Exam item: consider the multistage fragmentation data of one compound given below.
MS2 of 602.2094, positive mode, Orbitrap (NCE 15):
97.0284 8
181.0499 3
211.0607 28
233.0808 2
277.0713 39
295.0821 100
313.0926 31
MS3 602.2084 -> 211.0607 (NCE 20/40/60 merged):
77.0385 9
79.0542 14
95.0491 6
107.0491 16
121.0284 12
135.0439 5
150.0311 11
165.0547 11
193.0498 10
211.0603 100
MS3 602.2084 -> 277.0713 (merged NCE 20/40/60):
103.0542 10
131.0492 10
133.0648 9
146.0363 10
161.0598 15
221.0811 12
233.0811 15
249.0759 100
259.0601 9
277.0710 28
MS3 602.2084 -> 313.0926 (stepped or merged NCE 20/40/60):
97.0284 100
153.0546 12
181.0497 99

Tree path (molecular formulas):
C26H36NO15+ -(C16H25NO10)-> C10H11O5+
C26H36NO15+ -(C12H23NO9)-> C14H13O6+
C26H36NO15+ -(C12H19NO7)-> C14H17O8+
Adduct: [M+NH4]+. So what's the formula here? C26H32O15. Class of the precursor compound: Hydrolyzable tannins. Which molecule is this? Seguinoside F. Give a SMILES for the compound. COc1cc(C(=O)OCC2(O)COC(OC3C(Oc4ccc(O)cc4)OC(CO)C(O)C3O)C2O)cc(OC)c1O.
